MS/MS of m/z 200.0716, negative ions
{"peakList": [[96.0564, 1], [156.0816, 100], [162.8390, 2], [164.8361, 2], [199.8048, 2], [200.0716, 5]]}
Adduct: [M-H]-
Formula: C12H11NO2
Smiles: Cc1ccc2cc(C(=O)O)c(C)nc2c1
Instrument: Orbitrap ID-X
Collision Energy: NCE 20
